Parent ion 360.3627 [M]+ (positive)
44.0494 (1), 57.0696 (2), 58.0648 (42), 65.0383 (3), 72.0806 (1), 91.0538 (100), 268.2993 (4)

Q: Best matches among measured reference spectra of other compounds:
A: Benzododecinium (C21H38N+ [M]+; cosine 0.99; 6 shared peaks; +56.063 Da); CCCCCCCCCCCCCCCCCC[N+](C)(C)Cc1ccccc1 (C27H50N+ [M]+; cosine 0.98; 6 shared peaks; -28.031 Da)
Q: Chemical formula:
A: C25H46N+
Q: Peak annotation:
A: 268.2993 C18H38N+, 91.0538 C7H7+, 58.0648 C3H8N+
Q: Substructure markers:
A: 91.0538 = benzyl/tropylium, 58.0648 = dimethyliminium
Q: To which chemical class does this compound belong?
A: Phenylmethylamines
Q: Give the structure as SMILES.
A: CCCCCCCCCCCCCCCC[N+](C)(C)Cc1ccccc1
Q: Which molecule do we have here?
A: Cetalkonium
Q: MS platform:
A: Orbitrap ID-X
Q: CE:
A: NCE 60%
